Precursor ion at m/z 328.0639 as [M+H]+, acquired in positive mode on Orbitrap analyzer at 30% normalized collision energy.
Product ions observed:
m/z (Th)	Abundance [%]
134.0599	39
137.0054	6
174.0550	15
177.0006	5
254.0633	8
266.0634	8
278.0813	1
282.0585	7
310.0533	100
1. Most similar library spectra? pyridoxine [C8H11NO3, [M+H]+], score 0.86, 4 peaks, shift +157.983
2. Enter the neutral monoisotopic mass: 327.0565
3. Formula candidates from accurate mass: C7H17ClF3N5S2 (+0.1 ppm), C17H13NO4S (+0.3 ppm), C10H8ClF2N9 (+2.1 ppm), C10H15F6NS2 (+4.9 ppm); 41 CHNOPSFCl formulas within 5 ppm
4. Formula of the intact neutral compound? C17H13NO4S
5. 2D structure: c12ccccc1n(C)c(=O)c(Sc1ccccc1C(=O)O)c2O
